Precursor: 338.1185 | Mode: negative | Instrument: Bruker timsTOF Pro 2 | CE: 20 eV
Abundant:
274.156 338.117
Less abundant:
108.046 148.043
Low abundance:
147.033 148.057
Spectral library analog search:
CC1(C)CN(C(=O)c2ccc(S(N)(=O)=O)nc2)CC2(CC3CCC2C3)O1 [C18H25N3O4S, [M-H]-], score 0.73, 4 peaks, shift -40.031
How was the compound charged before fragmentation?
[M-H]-
Formula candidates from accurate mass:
C15H21N3O4S (+1.5 ppm), C9H22N7O3PS (+4.5 ppm), C8H21F3N5O4P (-7.5 ppm), C11H17N9O2S (+9.4 ppm); 59 CHNOPSFCl formulas within 10 ppm
Q: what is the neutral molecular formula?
C15H21N3O4S
Interpreted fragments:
148.043 C5H10NO2S-; 147.033 C8H5NO2-; 108.046 C6H6NO-
Precursor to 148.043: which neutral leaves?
C10H10N2O2
SMILES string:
COc1ccc(C(=O)N2CC(S(=O)(=O)NC3CCCC3)C2)cn1
